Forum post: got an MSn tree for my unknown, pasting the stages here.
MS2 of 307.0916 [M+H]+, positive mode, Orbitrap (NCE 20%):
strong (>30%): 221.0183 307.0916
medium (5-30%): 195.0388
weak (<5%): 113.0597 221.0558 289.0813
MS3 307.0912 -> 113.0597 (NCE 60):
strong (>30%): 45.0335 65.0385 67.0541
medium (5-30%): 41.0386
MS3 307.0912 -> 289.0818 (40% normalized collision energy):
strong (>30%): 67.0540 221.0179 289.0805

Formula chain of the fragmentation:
C15H16FN2O2S+ -(C9H7FN2S)-> C6H9O2+
C15H16FN2O2S+ -(H2O)-> C15H14FN2OS+
1. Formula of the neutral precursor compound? C15H15FN2O2S
2. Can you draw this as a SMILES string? O=C(Nc1ncc(-c2ccc(F)cc2)s1)C1CCOC1C
